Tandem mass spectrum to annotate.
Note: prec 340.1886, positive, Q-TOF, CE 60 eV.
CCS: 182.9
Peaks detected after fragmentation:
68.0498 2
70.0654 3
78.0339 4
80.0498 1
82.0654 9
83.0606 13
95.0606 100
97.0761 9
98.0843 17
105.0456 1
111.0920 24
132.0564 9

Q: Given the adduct [M+H]+, what is the neutral mass? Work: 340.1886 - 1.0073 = 339.1813 Da.
Of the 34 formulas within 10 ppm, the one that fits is C17H21N7O (+1.7 ppm, RDBE 11).
Formulas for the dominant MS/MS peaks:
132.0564 C7H6N3+, loss of C10H16N4O
111.0920 C6H11N2+, loss of C11H11N5O
98.0843 C5H10N2+, loss of C12H12N5O
97.0761 C5H9N2+, loss of C12H13N5O
95.0606 C5H7N2+, loss of C12H15N5O
83.0606 C4H7N2+, loss of C13H15N5O
82.0654 C5H8N+, loss of C12H14N6O
78.0339 C5H4N+, loss of C12H18N6O
70.0654 C4H8N+, loss of C13H14N6O
Possible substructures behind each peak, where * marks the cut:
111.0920 *CN1CCN(C*)CC1
97.0761 *Cc1nccn1C
95.0606 *Cc1nccn1C
83.0606 *c1nccn1C
The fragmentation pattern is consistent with Cn1ccnc1CN1CCN(Cc2nc(-c3cccnc3)no2)CC1, formula C17H21N7O.
